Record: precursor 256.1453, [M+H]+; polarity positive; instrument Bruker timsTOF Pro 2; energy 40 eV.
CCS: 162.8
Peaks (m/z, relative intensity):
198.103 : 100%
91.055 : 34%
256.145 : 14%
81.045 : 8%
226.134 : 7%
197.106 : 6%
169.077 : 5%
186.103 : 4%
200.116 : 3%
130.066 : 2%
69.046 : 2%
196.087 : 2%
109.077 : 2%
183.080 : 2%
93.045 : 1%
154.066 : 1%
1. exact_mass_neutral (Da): 255.1372
2. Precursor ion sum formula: C15H18N3O+
3. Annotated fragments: 226.134 C14H16N3+, 198.103 C12H12N3+, 197.106 C13H13N2+, 186.103 C11H12N3+, 169.077 C11H9N2+, 91.055 C7H7+, 81.045 C4H5N2+
4. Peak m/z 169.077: C11H9N2+
5. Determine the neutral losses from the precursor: CH2O (formaldehyde) to 226.134
6. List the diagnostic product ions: 91.055 = benzyl/tropylium
7. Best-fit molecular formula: C15H17N3O
8. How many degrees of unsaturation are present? 9
9. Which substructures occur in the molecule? alcohol; benzene ring; pyrimidine
10. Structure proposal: n1ccc(N2CC(CO)C2)nc1Cc1ccccc1
